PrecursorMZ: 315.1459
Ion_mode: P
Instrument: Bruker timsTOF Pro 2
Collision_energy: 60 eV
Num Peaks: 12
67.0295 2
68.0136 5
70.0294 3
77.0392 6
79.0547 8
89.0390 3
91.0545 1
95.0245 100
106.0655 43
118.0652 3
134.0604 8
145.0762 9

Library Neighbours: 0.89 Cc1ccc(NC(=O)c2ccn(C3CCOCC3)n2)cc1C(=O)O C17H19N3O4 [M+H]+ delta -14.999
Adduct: [M+H]+
Neutral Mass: 314.1379
Candidate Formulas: C11H21F3N4OS (-0.6 ppm), C16H18N4O3 (+2.3 ppm), C12H22F3N2O2P (+4.9 ppm), C10H20F2N4O5 (-4.9 ppm); 41 CHNOPSFCl formulas within 10 ppm
Formula: C16H18N4O3
Fragments: 145.0762 C9H9N2+, 134.0604 C8H8NO+, 106.0655 C7H8N+, 95.0245 C4H3N2O+, 77.0392 C6H5+
Diagnostic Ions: 77.0392 = phenyl
Smiles: Cc1ccc(NC(=O)c2cnc[nH]2)cc1C(=O)N1CCOCC1
